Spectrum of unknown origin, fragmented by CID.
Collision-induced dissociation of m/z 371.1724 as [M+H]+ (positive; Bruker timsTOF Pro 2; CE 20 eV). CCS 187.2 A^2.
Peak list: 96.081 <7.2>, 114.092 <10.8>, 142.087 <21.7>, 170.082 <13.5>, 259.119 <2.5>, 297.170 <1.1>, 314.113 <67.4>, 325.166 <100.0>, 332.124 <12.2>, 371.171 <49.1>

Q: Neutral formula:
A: C19H22N4O4
Q: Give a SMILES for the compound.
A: c1cc(C(=O)NCC=C)cc(-c2noc(CN3CCCCC(O)C3=O)n2)c1
